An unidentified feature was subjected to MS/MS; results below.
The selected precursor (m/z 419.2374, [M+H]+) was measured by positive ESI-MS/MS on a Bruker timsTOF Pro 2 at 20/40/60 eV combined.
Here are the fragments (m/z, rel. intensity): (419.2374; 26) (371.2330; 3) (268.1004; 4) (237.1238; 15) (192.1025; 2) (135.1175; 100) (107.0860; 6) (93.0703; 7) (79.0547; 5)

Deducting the [M+H]+ adduct from the precursor gives 419.2374 - 1.0073 = 418.2301 Da.
Against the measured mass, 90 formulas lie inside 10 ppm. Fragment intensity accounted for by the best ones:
C16H34N8OS2 +1.0 ppm, 100%
C23H34N2O3S +2.7 ppm, 100%
C15H30N8O6 +3.1 ppm, 100%
Both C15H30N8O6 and C23H34N2O3S rationalize the MS/MS pattern to the same extent, and the correct formula is C23H34N2O3S (+2.7 ppm, RDBE 8).
Consistent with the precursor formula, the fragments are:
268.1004 C13H18NO3S+, loss of C10H17N
237.1238 C12H17N2O3+, loss of C11H18S
135.1175 C10H15+, loss of C13H20N2O3S
107.0860 C8H11+, loss of C15H24N2O3S
93.0703 C7H9+, loss of C16H26N2O3S
79.0547 C6H7+, loss of C17H28N2O3S
Fragment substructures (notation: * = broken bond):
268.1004 *C(=O)C(CCSC)N1C(=O)C2CCCCC2C1=O
237.1238 *CCC(C(=O)N*)N1C(=O)C2CCCCC2C1=O
135.1175 *C12CC3CC(CC(C3)C1)C2
79.0547 *C1CCCCC1*
This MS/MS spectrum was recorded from CSCCC(C(=O)NC12CC3CC(CC(C3)C1)C2)N1C(=O)C2CCCCC2C1=O, which has the formula C23H34N2O3S.
